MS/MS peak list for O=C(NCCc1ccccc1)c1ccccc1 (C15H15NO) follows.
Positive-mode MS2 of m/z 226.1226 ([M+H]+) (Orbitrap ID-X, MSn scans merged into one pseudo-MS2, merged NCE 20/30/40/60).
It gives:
51.023[60.1] 53.039[4.1] 77.039[54.2][C6H5+] 79.054[15.7][C6H7+] 95.049[33.2] 103.054[10.4][C8H7+] 105.033[100.0][C7H5O+] 105.070[50.2][C8H9+] 226.123[18.1][C15H16NO+]
